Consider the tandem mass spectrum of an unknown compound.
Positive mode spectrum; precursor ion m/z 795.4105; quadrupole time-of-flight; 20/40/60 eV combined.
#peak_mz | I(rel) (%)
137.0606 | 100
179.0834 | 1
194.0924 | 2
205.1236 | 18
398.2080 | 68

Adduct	[2M+H]+
Formula	C22H27N3O4
Smiles	COc1cc(CNC(=O)c2ncoc2C2C3CNC2C3)ccc1OC1CCCC1
Name	5-{2-azabicyclo[2.1.1]hexan-5-yl}-N-{[4-(cyclopentyloxy)-3-methoxyphenyl]methyl}-1,3-oxazole-4-carboxamide
